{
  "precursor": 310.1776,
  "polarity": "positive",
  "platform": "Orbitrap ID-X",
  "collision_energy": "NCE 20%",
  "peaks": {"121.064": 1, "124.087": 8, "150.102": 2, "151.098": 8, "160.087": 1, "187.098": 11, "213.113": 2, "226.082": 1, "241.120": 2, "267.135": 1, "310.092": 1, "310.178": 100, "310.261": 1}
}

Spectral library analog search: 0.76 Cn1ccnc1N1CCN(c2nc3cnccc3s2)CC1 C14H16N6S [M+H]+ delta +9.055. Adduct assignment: [M+H]+. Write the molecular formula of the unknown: C16H19N7. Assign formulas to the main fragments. 187.098 C10H11N4+, 151.098 C7H11N4+, 124.087 C6H10N3+. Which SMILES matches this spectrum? Cc1nc(N2CCN(c3nccn3C)CC2)c2ccncc2n1.
